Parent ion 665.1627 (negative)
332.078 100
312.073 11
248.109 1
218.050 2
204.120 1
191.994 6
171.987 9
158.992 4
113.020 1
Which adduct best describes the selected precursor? [2M-H]-. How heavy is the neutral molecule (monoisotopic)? 333.0846. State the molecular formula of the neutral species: C14H17F2NO4S. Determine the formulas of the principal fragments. 191.994 C6H4F2NO2S-; 171.987 C6H3FNO2S-; 158.992 C6H4FO2S-. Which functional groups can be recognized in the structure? carboxylic acid; sulfonamide; benzene ring; aryl fluoride. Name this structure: (1r,4r)-4-[(2,6-difluorobenzenesulfonamido)methyl]cyclohexane-1-carboxylic acid. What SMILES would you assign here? O=C(O)C1CCC(CNS(=O)(=O)c2c(F)cccc2F)CC1. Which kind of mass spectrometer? Bruker timsTOF Pro 2. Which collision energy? stepped 20/40/60 eV. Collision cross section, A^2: 236.0.
